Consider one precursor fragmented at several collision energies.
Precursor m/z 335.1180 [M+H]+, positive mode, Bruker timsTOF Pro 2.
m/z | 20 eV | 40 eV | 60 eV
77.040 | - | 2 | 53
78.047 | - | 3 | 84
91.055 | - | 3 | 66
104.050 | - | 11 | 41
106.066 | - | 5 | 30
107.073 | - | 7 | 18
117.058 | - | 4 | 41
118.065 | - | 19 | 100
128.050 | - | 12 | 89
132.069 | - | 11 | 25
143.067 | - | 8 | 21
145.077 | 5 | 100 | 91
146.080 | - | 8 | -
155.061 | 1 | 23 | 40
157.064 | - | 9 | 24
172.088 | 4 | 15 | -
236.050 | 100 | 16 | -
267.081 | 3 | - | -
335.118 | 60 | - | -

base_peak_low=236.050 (C10H10N3O2S+); base_peak_high=118.065 (C8H8N+)
{"formula": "C15H18N4O3S", "smiles": "O=C1CCCCN1Cc1cccc(NS(=O)(=O)c2cn[nH]c2)c1", "name": "N-{3-[(2-oxopiperidin-1-yl)methyl]phenyl}-1H-pyrazole-4-sulfonamide"}
